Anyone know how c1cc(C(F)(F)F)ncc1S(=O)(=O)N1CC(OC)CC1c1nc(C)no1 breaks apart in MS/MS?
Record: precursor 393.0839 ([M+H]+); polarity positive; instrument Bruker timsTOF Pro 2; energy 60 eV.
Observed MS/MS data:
68.050, 2 | 96.025, 8 | 126.016, 11 | 146.022, 100 | 277.026, 2
CCS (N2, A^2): 180.5
